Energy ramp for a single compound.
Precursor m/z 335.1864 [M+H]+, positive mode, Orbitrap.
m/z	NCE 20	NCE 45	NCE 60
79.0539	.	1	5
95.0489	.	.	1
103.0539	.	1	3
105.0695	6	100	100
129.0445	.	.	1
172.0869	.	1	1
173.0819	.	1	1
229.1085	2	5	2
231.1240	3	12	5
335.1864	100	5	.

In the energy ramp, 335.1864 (C20H23N4O+) starts as the base peak and 105.0695 (C8H9+) ends as it.
fragments	231.1240 C12H15N4O+; 105.0695 C8H9+
formula	C20H22N4O
smiles	Cc1ccc(CNc2nnc(N3CCOCC3)c3ccccc23)cc1
name	N-[(4-METHYLPHENYL)METHYL]-4-(MORPHOLIN-4-YL)PHTHALAZIN-1-AMINE
